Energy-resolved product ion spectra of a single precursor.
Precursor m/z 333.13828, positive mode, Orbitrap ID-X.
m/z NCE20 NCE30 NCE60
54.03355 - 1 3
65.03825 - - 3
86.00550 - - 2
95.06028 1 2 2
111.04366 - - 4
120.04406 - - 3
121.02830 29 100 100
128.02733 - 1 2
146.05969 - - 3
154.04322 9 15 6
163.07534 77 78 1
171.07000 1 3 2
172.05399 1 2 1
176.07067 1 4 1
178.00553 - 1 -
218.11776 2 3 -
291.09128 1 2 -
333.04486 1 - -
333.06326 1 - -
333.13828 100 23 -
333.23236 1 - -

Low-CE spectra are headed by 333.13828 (C16H21N4O2S+); high-CE spectra are headed by 121.02830 (C7H5O2+).
ADDUCT	[M+H]+
FORMULA	C16H20N4O2S
SMILES	Cc1nnc(N2CC(NC(=O)c3ccc(OC(C)C)cc3)C2)s1
